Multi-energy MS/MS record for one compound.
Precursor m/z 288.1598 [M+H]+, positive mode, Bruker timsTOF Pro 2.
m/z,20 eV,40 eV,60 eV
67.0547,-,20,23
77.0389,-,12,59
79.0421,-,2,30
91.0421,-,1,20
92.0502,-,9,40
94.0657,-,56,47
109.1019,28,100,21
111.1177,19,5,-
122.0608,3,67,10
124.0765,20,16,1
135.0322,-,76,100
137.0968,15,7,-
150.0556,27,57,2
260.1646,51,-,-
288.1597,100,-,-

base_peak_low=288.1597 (C17H22NO3+); base_peak_high=135.0322 (C7H5NO2+)
Interpreted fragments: 260.1646 C16H22NO2+, 150.0556 C8H8NO2+, 137.0968 C9H13O+, 135.0322 C7H5NO2+, 124.0765 C7H10NO+, 122.0608 C7H8NO+, 111.1177 C8H15+, 109.1019 C8H13+. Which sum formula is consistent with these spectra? C17H21NO3. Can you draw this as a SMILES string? COc1ccccc1N1C(=O)C2CCC(C)(C1=O)C2(C)C.
